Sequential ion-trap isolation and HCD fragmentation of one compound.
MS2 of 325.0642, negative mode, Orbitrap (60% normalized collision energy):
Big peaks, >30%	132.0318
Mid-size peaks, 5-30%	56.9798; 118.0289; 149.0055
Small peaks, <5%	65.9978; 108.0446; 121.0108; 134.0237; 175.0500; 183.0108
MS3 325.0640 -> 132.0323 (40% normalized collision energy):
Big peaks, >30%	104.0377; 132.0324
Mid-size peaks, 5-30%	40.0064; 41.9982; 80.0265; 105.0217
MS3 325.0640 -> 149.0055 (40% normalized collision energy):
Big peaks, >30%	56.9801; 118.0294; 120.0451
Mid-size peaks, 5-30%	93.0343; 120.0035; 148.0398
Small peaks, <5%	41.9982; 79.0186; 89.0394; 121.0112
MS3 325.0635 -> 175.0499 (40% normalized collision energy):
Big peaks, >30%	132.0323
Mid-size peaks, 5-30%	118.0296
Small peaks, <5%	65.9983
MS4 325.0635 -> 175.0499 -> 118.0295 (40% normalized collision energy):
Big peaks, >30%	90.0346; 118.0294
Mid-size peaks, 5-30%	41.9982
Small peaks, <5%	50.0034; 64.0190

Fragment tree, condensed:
C17H13N2O3S- -(C10H9O2S)-> C7H4N2O-
C17H13N2O3S- -(C9H8N2O2)-> C8H5OS-
1. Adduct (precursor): [M-H]-
2. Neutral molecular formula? C17H14N2O3S
3. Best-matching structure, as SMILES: c1(NCC(O)c2ccc(-c3ccco3)s2)nc2ccccc2o1
